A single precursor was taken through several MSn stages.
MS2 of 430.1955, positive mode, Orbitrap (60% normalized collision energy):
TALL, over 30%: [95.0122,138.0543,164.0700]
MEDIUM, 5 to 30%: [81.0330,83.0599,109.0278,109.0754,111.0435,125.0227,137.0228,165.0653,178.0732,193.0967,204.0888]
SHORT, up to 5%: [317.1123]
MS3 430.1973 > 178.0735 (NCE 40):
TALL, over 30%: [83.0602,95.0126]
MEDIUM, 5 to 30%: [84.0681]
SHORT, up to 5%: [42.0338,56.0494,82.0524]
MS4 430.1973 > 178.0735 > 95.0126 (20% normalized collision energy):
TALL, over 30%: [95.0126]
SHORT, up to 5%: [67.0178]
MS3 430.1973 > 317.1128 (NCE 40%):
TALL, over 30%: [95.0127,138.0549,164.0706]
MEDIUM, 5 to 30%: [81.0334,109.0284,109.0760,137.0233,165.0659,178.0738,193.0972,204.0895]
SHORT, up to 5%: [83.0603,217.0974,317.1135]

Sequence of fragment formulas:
C22H28N3O6+ -(C13H18NO4)-> C9H10N2O2+ -(C4H7N2)-> C5H3O2+
C22H28N3O6+ -(C6H11NO)-> C16H17N2O5+
Which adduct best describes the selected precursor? [M+H]+
Anyone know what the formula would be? C22H27N3O6
Give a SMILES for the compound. C1CCCCN1C(=O)COc1coc(CN2CCN(C(=O)c3ccco3)CC2)cc1=O
